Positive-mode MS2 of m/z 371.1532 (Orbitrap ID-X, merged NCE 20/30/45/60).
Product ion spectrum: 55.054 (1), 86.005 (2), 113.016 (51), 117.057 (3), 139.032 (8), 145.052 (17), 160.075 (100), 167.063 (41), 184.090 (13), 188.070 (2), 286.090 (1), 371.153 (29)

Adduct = [M+H]+
Neutral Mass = 370.1463
Fragments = 167.063 C8H11N2S+; 160.075 C10H10NO+; 113.016 C4H5N2S+
Formula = C19H22N4O2S
Rdbe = 11
Groups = amide; methoxy; benzene ring; indole; piperidine; thiazole
Smiles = n1ccsc1N1CCC(NC(=O)Cc2c[nH]c3ccc(OC)cc23)CC1
